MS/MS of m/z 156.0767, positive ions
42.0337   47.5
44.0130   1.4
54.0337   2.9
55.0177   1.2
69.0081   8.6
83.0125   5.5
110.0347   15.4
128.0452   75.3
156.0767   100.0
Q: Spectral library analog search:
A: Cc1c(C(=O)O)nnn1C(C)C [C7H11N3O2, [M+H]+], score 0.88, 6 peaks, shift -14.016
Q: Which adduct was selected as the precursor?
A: [M+H]+
Q: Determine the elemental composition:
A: C6H9N3O2
Q: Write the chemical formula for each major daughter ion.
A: 128.0452 C4H6N3O2+; 110.0347 C4H4N3O+
Q: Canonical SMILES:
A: CCn1nnc(C)c1C(=O)O
Q: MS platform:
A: Orbitrap ID-X
Q: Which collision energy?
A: NCE 15/20/30/60 merged
